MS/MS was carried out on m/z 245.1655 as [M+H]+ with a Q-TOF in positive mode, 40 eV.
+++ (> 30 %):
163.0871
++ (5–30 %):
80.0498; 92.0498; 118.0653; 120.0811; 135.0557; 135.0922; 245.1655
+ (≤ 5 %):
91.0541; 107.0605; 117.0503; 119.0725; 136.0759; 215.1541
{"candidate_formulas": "C12H21FN2O2 (-2.0 ppm), C15H20N2O (+2.7 ppm), C13H25O2P (-4.1 ppm), C8H17FN8 (+9.0 ppm); 6 CHNOPSFCl formulas within 10 ppm", "formula": "C15H20N2O", "fragments": "163.0871 C9H11N2O+, 135.0922 C8H11N2+, 135.0557 C7H7N2O+, 120.0811 C8H10N+, 119.0725 C8H9N+, 118.0653 C8H8N+, 92.0498 C6H6N+, 80.0498 C5H6N+", "groups": "amide; pyridine", "smiles": "O=C(NC1CCCCC1)c1ccnc(C2CC2)c1"}
